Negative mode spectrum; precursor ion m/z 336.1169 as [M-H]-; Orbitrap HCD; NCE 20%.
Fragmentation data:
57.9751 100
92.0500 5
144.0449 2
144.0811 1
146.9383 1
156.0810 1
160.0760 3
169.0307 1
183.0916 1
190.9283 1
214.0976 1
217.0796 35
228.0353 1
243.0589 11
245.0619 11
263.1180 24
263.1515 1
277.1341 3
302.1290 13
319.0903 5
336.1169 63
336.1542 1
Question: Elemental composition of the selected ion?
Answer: C19H18N3OS-
Question: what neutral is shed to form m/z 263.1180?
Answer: C2H3NS
Question: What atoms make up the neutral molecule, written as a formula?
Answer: C19H19N3OS
Question: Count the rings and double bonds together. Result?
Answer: 12
Question: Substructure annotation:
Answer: amide; benzene ring
Question: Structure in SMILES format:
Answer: CC1=C(C(=O)Nc2ccccc2)C(c2ccccc2)NC(=S)N1C
